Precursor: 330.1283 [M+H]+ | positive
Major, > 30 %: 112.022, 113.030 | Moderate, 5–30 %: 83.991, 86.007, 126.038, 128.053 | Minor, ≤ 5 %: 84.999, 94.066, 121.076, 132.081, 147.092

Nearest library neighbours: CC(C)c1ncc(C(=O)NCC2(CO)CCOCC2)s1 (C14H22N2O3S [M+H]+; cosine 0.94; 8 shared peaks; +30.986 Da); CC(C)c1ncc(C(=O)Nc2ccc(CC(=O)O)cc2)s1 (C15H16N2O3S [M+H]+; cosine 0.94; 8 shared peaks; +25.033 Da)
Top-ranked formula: C17H19N3O2S
What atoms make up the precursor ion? C17H20N3O2S+
Label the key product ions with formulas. 128.053 C6H10NS+, 126.038 C6H8NS+, 113.030 C5H7NS+, 112.022 C5H6NS+, 86.007 C3H4NS+
Name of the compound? N-(2-oxo-2,3,4,5-tetrahydro-1H-1-benzazepin-7-yl)-2-(propan-2-yl)-1,3-thiazole-5-carboxamide
Please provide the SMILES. CC(C)c1ncc(C(=O)Nc2ccc3c(c2)CCCC(=O)N3)s1
Instrument: Bruker timsTOF Pro 2
Collision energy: 60 eV
